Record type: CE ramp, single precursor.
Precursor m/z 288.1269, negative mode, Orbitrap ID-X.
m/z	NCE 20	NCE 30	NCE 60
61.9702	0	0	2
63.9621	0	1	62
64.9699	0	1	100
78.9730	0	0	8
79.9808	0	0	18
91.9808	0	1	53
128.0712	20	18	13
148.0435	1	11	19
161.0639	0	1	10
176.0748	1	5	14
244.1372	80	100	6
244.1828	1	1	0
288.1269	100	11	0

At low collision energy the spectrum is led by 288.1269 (C13H22NO4S-); at high energy, 64.9699 (HO2S-) takes over.
Adduct	[M-H]-
Fragments	244.1372 C12H22NO2S-, 176.0748 C7H14NO2S-, 161.0639 C7H13O2S-, 148.0435 C5H10NO2S-, 128.0712 C6H10NO2-, 91.9808 CH2NO2S-, 79.9808 H2NO2S-, 64.9699 HO2S-
Formula	C13H23NO4S
Smiles	C1CCCC(CS(=O)(=O)N2CC(C)C(C(=O)O)C2)C1
